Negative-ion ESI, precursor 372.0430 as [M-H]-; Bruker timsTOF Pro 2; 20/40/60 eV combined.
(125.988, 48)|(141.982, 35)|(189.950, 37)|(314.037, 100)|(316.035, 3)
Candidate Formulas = C14H16ClN3O5S (+1.0 ppm), C12H15N5O5S2 (-3.2 ppm), C14H13ClFN3O6 (+6.9 ppm); 162 CHNOPSFCl formulas within 10 ppm
Formula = C14H16ClN3O5S
Fragments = 314.037 C12H13ClN3O3S-
Name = 2-{2-chloro-4-[ethyl(1-methyl-1H-pyrazol-4-yl)sulfamoyl]phenoxy}acetic acid
Smiles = CCN(c1cnn(C)c1)S(=O)(=O)c1ccc(OCC(=O)O)c(Cl)c1
